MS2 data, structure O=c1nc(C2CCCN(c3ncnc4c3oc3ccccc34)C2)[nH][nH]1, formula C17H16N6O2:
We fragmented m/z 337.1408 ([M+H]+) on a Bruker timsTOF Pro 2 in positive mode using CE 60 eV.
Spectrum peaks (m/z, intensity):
224.082 (27)(C13H10N3O+)  198.067 (100)(C11H8N3O+)  186.067 (69)(C10H8N3O+)  171.056 (39)(C10H7N2O+)  170.048 (51)  169.040 (65)(C10H5N2O+)  132.045 (22)
